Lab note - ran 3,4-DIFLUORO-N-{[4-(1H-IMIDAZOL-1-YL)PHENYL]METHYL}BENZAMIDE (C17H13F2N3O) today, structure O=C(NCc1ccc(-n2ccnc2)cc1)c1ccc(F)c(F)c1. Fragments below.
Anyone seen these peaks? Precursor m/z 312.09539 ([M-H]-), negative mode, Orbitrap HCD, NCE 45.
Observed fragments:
- +++, over 30%: 113.02027
- ++, 5 to 30%: 41.99799,93.01392,143.06056,198.06632
- +, up to 5%: 312.09470
